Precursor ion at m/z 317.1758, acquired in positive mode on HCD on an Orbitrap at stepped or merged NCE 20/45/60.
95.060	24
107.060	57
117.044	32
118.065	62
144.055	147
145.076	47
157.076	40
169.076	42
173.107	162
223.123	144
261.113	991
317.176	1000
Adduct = [M+H]+
Formula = C20H20N4
Smiles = CCCCn1c(-c2cccc(C)c2)nc2nc3ccccc3nc21
Name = 1-butyl-2-(3-methylphenyl)-1H-imidazo[4,5-b]quinoxaline
